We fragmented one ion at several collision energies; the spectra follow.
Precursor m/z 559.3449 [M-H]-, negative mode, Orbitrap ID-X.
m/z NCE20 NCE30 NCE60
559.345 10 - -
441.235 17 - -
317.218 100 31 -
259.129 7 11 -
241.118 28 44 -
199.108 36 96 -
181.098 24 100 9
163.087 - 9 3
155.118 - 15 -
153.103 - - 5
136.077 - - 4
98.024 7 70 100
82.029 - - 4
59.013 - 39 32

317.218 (C14H29N4O4-) dominates at low energy and 98.024 (C4H4NO2-) at high energy.
Can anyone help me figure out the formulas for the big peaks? 441.235 C20H33N4O7-, 317.218 C14H29N4O4-, 259.129 C11H19N2O5-, 241.118 C11H17N2O4-, 199.108 C9H15N2O3-, 181.098 C9H13N2O2-, 155.118 C8H15N2O-, 98.024 C4H4NO2-. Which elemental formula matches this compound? C25H48N6O8. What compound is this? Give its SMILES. CC(=O)N(O)CCCCCNC(=O)CCC(=O)N(O)CCCCCNC(=O)CCC(=O)N(O)CCCCCN. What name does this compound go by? deferoxamine.
